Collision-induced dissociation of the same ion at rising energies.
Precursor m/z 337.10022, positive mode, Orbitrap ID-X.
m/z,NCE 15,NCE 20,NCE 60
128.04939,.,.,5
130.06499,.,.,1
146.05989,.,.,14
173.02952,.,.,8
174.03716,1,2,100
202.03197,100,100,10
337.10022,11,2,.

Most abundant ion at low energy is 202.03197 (C11H8NOS+); at high energy it is 174.03716 (C10H8NS+).
What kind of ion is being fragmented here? [M+H]+. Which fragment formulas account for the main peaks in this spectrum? 202.03197 C11H8NOS+; 174.03716 C10H8NS+; 146.05989 C9H8NO+. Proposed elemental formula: C19H16N2O2S. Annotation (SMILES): CC(=O)c1ccc(NC(=O)CSc2nccc3ccccc23)cc1. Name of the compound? N-(4-acetylphenyl)-2-(isoquinolin-1-ylsulfanyl)acetamide.
